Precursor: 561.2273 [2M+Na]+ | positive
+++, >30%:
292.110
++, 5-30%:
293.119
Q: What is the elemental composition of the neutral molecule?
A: C12H19N3O2S
Q: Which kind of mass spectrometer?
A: Bruker timsTOF Pro 2
Q: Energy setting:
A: stepped 20/40/60 eV
Q: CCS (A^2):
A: 230.3
